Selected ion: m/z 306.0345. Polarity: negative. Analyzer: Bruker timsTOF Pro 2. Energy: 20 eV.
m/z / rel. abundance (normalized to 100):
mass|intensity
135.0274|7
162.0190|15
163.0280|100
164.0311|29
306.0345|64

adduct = [M-H]-
formula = C15H11ClFNO3
name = 5-[(2-chloro-3-fluorophenyl)methoxy]-3,4-dihydro-2H-1,4-benzoxazin-3-one
smiles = Fc1cccc(COc2cccc3c2NC(=O)CO3)c1Cl
